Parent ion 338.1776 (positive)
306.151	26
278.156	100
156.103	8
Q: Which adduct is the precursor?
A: [M+H]+
Q: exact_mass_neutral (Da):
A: 337.1689
Q: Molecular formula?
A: C18H24FNO4
Q: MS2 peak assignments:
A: 306.151 C17H21FNO3+, 278.156 C16H21FNO2+, 156.103 C8H14NO2+
Q: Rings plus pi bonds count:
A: 7
Q: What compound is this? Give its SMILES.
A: N1(C(=O)C(C)(OC)c2ccccc2F)CCC(CCC(=O)O)CC1
Q: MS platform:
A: Bruker timsTOF Pro 2
Q: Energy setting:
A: 20 eV
Q: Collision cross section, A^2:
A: 175.8
